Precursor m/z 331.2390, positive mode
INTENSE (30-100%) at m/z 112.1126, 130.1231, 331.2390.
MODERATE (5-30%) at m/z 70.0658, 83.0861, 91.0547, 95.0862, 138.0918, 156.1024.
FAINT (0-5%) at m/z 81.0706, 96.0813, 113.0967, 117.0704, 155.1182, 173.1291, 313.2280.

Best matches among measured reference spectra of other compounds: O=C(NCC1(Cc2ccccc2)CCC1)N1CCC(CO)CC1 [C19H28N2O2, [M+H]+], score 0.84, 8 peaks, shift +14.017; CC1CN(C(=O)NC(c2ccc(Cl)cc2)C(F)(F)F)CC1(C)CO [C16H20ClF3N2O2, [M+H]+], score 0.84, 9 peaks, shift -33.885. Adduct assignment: [M+H]+. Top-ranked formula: C20H30N2O2. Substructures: alcohol, urea, benzene ring, piperidine. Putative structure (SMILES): CC1(C)CN(C(=O)NC2CCCC(c3ccccc3)C2)CCC1O. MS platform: Bruker timsTOF Pro 2. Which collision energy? 20/40/60 eV combined. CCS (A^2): 186.1.
